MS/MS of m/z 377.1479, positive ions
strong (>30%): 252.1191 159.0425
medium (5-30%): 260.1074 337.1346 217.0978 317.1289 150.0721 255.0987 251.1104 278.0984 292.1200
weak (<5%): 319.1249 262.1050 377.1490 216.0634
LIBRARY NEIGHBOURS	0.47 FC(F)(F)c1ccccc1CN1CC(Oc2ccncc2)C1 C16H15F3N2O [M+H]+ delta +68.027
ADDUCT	[M+H]+
NEUTRAL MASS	376.1399
FORMULA	C20H19F3N2O2
GROUPS	amide, benzene ring, trifluoromethyl
SMILES	c1(C(F)(F)F)ccccc1CN(C)C(=O)C(=O)Nc1ccc2c(c1)CCC2
INSTRUMENT	Bruker timsTOF Pro 2
COLLISION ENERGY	20 eV
CCS	183.4
